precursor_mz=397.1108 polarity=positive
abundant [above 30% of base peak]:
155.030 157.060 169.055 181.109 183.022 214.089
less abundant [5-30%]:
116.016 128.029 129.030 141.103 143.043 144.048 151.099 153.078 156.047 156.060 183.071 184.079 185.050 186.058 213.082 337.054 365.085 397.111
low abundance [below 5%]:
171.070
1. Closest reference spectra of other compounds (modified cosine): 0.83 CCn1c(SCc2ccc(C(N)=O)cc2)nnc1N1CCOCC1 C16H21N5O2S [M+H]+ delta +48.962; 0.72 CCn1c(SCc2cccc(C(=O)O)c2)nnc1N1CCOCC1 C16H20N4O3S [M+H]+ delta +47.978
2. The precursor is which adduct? [M+H]+
3. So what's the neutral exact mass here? 396.1023
4. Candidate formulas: C16H19F3O8 (+0.8 ppm), C16H18F5N2O2P (+2.3 ppm), C12H21N4O9P (-2.8 ppm), C17H21ClN4O3S (+3.1 ppm), C12H23F3N2O5S2 (+8.8 ppm); 197 CHNOPSFCl formulas within 10 ppm
5. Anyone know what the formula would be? C17H21ClN4O3S
6. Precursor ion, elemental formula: C17H22ClN4O3S+
7. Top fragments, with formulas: 365.085 C16H18ClN4O2S+, 337.054 C14H14ClN4O2S+, 185.050 C6H9N4OS+, 181.109 C8H13N4O+, 171.070 C6H11N4S+, 153.078 C6H9N4O+, 151.099 C7H11N4+
8. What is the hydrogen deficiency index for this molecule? 9
9. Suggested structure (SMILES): CCn1c(SCc2ccc(C(=O)OC)c(Cl)c2)nnc1N1CCOCC1
10. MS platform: Bruker timsTOF Pro 2
11. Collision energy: 40 eV
12. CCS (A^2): 182.1
